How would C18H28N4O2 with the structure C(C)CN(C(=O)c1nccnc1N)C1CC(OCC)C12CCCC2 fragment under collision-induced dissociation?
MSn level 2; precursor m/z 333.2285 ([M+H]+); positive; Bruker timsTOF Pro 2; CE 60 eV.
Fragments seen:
	67.0296, 9
	77.0390, 42 <C6H5+>
	79.0545, 100 <C6H7+>
	81.0701, 18 <C6H9+>
	91.0551, 27 <C7H7+>
	93.0453, 6
	94.0408, 38 <C4H4N3+>
	96.0564, 16 <C4H6N3+>
	105.0709, 8 <C8H9+>
	110.0719, 6
	120.0566, 14
	121.0540, 5
	136.0514, 10 <C6H6N3O+>
	148.0513, 16 <C7H6N3O+>
	149.0571, 9
	151.0624, 9 <C6H7N4O+>
